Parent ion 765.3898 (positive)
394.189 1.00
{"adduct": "[2M+Na]+", "formula": "C16H29N5O3S", "instrument": "Bruker timsTOF Pro 2", "collision_energy": "60 eV", "ccs": "274.9"}
